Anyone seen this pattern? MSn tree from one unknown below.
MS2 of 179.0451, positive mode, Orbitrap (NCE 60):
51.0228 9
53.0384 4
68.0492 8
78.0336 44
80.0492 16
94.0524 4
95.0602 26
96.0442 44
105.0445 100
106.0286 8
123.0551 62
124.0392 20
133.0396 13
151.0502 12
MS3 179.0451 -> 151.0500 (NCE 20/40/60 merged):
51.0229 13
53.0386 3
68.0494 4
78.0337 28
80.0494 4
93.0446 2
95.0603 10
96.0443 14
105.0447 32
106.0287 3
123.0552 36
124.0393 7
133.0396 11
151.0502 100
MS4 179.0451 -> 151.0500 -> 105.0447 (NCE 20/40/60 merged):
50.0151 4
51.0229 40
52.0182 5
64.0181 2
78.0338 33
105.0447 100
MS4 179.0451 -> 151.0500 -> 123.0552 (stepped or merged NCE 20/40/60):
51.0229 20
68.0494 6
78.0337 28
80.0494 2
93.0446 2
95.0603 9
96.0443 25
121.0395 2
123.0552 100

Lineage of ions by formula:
C8H7N2O3+ -(CO)-> C7H7N2O2+ -(CH2O2)-> C6H5N2+
C8H7N2O3+ -(CO)-> C7H7N2O2+ -(CO)-> C6H7N2O+
- Ionization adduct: [M+H]+
- Determine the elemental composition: C8H6N2O3
- Structure, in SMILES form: O=C1Cc2c(C(=O)O)ccnc2N1
